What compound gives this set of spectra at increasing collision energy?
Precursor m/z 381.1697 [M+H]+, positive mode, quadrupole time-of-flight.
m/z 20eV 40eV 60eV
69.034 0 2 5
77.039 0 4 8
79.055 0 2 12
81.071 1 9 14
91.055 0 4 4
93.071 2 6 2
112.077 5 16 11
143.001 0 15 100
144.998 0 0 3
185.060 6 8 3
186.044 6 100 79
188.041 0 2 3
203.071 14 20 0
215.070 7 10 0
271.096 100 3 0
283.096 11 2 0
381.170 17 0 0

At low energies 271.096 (C11H16ClN4O2+) dominates the spectrum; 143.001 (C5H4ClN2O+) does so at high energies.
{"fragments": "283.096 C12H16ClN4O2+, 271.096 C11H16ClN4O2+, 186.044 C7H9ClN3O+, 143.001 C5H4ClN2O+, 112.077 C6H10NO+, 81.071 C6H9+, 79.055 C6H7+", "formula": "C18H25ClN4O3", "smiles": "Cn1ncc(Cl)c1C(=O)N1CCN(C(=O)C2CC2)C2(CCOCC2)CC1", "name": "10-(4-chloro-1-methyl-1H-pyrazole-5-carbonyl)-7-cyclopropanecarbonyl-3-oxa-7,10-diazaspiro[5.6]dodecane"}
